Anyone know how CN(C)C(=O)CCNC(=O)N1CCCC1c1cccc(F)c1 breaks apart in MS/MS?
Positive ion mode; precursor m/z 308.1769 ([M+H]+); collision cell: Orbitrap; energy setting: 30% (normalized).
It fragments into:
46.065 | 0.068 (C2H8N+)
72.044 | 0.038 (C3H6NO+)
100.076 | 0.161 (C5H10NO+)
117.102 | 0.032 (C5H13N2O+)
143.081 | 1.000 (C6H11N2O2+)
149.076 | 0.679 (C10H10F+)
166.103 | 0.628 (C10H13FN+)
192.082 | 0.992 (C11H11FNO+)
221.108 | 0.149 (C12H14FN2O+)
263.119 | 0.448 (C14H16FN2O2+)
